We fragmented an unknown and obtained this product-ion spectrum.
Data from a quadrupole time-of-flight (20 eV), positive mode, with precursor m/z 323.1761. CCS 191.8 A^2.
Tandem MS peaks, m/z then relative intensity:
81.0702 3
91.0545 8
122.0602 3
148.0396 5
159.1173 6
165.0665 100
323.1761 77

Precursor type [M+H]+; M(neutral) = 323.1761 - 1.0073 = 322.1688 Da.
The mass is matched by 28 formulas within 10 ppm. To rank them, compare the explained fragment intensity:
C17H23FN2O3 -1.4 ppm, 100%
C20H22N2O2 +2.2 ppm, 100%
C17H26N2O2S -8.3 ppm, 100%
C11H24FN6O2P +1.8 ppm, 96%
C10H23FN8OS -3.5 ppm, 96%
Equal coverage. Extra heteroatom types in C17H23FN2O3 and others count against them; C20H22N2O2 stands (+2.2 ppm, RDBE 11).
Product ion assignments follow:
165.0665 C8H9N2O2+, loss of C12H14
159.1173 C12H15+, loss of C8H8N2O2
148.0396 C8H6NO2+, loss of C12H17N
91.0545 C7H7+, loss of C13H16N2O2; benzyl/tropylium
Interpreted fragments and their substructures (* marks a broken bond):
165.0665 *NC(=O)c1cccc(C(N)=O)c1
159.1173 *C1CCC(c2ccccc2)CC1
148.0396 *C(=O)c1cccc(C(N)=O)c1
91.0545 *C(*)c1ccccc1
What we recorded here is N1-(4-phenylcyclohexyl)benzene-1,3-dicarboxamide, with formula C20H22N2O2 and SMILES NC(=O)c1cccc(C(=O)NC2CCC(c3ccccc3)CC2)c1.
